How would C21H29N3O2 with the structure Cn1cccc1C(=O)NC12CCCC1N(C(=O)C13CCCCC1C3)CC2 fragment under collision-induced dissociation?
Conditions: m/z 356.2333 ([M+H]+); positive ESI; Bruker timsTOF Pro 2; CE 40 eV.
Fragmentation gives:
{"mz_array": [93.0710, 95.0866, 108.0454, 110.0973, 123.0814, 140.1078, 260.1397, 356.2327], "intensity_array": [11, 100, 35, 6, 53, 8, 3, 3], "ion": ["C7H9+", "C7H11+", "C6H6NO+", "C7H12N+", "C8H11O+", "C8H14NO+", "C14H18N3O2+", "C21H30N3O2+"]}
